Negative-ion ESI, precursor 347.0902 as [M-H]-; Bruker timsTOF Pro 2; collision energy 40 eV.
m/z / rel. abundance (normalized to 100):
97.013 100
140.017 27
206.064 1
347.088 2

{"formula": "C17H20N2O2S2", "smiles": "Cc1cscc1C(=O)NCC(NC(=O)c1cscc1C)C1CC1", "name": "N-{1-cyclopropyl-2-[(4-methylthiophen-3-yl)formamido]ethyl}-4-methylthiophene-3-carboxamide"}
